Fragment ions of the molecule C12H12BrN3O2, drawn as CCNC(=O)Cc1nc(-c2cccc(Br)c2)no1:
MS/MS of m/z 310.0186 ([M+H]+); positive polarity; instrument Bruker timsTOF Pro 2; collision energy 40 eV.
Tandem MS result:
mz | Int. | Annotation
68.998 | 7 | 
72.045 | 85 | C3H6NO+
91.040 | 6 | 
114.054 | 24 | 
118.054 | 17 | C7H6N2+
154.949 | 92 | C6H4Br+
196.971 | 100 | C7H6BrN2+
222.949 | 10 | C8H4BrN2O+
224.950 | 17 | 
CCS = 163.4
